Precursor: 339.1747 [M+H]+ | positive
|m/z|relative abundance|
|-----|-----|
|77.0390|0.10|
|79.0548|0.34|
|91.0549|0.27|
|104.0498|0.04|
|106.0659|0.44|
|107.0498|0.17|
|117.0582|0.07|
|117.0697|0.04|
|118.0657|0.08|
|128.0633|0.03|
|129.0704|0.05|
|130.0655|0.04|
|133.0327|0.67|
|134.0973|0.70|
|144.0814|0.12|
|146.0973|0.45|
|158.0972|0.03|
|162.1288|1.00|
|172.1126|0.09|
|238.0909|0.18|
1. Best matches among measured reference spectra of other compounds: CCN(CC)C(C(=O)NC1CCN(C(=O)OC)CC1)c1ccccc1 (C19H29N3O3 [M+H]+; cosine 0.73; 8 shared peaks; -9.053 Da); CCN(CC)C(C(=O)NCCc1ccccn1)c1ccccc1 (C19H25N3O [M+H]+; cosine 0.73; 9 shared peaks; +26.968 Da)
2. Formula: C17H26N2O3S
3. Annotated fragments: 162.1288 C11H16N+, 146.0973 C10H12N+, 134.0973 C9H12N+, 133.0327 C5H9O2S+, 106.0659 C7H8N+
4. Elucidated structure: CCN(CC)C(C(=O)NCC1CCS(=O)(=O)C1)c1ccccc1
5. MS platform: Bruker timsTOF Pro 2
6. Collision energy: 60 eV
